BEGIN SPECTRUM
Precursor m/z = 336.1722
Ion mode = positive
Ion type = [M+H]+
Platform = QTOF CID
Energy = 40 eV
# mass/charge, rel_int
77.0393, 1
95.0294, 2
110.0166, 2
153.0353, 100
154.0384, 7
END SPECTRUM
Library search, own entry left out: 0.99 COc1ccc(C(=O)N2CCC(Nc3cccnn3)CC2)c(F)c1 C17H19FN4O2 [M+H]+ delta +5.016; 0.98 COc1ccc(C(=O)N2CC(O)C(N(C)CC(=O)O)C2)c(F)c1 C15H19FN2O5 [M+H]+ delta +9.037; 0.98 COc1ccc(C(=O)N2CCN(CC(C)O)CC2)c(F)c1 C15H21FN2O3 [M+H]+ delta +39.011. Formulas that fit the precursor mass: C17H22FN3O3 (+1.2 ppm), C12H20F3N7O (-9.6 ppm), C9H23F2N5O6 (+9.8 ppm); 35 CHNOPSFCl formulas within 10 ppm. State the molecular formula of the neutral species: C17H22FN3O3. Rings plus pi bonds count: 8. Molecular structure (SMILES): COc1ccc(C(=O)N2CCC3C(C2)NC(=O)N3C(C)C)c(F)c1. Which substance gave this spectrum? (3aR,7aS)-5-(2-fluoro-4-methoxybenzoyl)-1-(propan-2-yl)-octahydro-1H-imidazo[4,5-c]pyridin-2-one.
